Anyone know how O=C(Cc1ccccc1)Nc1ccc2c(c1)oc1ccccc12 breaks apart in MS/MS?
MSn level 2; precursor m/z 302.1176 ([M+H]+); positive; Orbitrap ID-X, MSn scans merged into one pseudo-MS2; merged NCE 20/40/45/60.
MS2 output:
Large (> 30 %): 91.054 [C7H7+]	156.081 [C11H10N+]	184.076 [C12H10NO+]	302.118 [C20H16NO2+]. Medium (5–30 %): 65.038	128.062	129.070	139.054 [C11H7+]	166.065 [C12H8N+]	183.068 [C12H9NO+]. Small (≤ 5 %): 102.046 [C8H6+]	115.054	130.065	140.049	145.065	154.065 [C11H8N+].
